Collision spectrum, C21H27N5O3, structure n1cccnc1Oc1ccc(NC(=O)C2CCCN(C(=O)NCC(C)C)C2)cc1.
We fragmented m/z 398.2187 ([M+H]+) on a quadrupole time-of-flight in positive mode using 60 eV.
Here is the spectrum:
  240.0767 [49] = C13H10N3O2+
  214.0623 [71] = C11H8N3O2+
  200.0823 [100] = C11H10N3O+
  197.0711 [40] = C12H9N2O+
  188.0825 [142] = C10H10N3O+
  186.0668 [339] = C10H8N3O+
  185.1080 [47] = C12H13N2+
  171.0558 [177] = C10H7N2O+
  145.0763 [96] = C9H9N2+
  130.0658 [27] = C9H8N+
  112.0761 [207] = C6H10NO+
  92.0496 [48] = C6H6N+
  84.0809 [999] = C5H10N+
Collision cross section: 208.5
